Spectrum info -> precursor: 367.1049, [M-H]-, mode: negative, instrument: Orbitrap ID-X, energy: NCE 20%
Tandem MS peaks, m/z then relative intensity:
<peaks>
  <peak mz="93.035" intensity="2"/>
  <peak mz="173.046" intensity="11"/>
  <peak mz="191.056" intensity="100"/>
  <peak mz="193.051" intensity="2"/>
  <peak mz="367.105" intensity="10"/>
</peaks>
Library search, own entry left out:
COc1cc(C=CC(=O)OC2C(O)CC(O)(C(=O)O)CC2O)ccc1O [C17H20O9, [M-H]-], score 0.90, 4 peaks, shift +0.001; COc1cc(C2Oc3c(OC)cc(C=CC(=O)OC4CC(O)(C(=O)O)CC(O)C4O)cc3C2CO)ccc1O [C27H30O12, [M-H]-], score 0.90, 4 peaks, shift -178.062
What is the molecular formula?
C17H20O9
What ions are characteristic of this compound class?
191.056 = quinate
DBE:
8
Which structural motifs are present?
carboxylic acid, ester, phenol, alcohol, methoxy, benzene ring
Report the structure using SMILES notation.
COc1cc(C=CC(=O)OC2CC(O)(C(=O)O)CC(O)C2O)ccc1O
Identify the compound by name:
3-Feruloylquinic acid
